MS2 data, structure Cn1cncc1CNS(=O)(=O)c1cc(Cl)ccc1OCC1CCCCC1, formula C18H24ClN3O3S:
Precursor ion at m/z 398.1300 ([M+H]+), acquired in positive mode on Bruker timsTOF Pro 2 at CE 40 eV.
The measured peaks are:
- intense (>30%): 112.087
- moderate (5-30%): 83.061, 95.061, 96.056, 110.072, 302.038, 398.132
